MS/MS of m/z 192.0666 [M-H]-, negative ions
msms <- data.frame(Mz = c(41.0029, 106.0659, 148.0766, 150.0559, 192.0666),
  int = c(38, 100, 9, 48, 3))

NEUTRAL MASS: 193.0739
FORMULA: C10H11NO3
FRAGMENTS: 150.0559 C8H8NO2-; 106.0659 C7H8N-; 41.0029 C2HO-
RDBE: 6
GROUPS: carboxylic acid; amide; benzene ring
SMILES: CC(=O)N(C)c1ccccc1C(=O)O
INSTRUMENT: Orbitrap ID-X
COLLISION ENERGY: NCE 20
